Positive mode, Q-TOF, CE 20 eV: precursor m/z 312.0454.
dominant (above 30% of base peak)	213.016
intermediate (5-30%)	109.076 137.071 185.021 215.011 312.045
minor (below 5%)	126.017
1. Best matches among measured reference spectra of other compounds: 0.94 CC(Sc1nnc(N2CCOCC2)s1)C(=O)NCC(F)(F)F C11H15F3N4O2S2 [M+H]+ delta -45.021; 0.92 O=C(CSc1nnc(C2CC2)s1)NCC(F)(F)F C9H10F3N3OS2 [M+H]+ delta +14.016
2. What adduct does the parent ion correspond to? [M+H]+
3. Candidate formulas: C13H14NO4PS (0.0 ppm), C20H6FNO2 (-0.4 ppm), C10H12F3N3OS2 (+2.4 ppm), C10H13ClF2N3O2P (-6.7 ppm); 71 CHNOPSFCl formulas within 10 ppm
4. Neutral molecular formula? C10H12F3N3OS2
5. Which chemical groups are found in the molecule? amide, thioether, trifluoromethyl
6. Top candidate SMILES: CC(Sc1nnc(C2CC2)s1)C(=O)NCC(F)(F)F
7. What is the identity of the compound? 2-[(5-cyclopropyl-1,3,4-thiadiazol-2-yl)sulfanyl]-N-(2,2,2-trifluoroethyl)propanamide
